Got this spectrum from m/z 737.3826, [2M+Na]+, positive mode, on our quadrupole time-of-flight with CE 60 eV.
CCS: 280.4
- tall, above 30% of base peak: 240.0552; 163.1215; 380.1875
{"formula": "C19H24FN5O", "fragments": "163.1215 C8H16N2Na+", "smiles": "Cc1cc(NC(=O)N2CCN(CC3CC3)CC2)nn1-c1cccc(F)c1"}
